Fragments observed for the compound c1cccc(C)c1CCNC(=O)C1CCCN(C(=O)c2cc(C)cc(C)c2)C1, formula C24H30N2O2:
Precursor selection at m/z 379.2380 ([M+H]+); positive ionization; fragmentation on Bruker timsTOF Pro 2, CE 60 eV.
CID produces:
Mz 77.0387 Int 15 C6H5+ | Mz 79.0545 Int 18 C6H7+ | Mz 91.0546 Int 2 C7H7+ | Mz 103.0549 Int 14 C8H7+ | Mz 105.0706 Int 100 C8H9+ | Mz 119.0863 Int 5 C9H11+ | Mz 133.0657 Int 56 C9H9O+
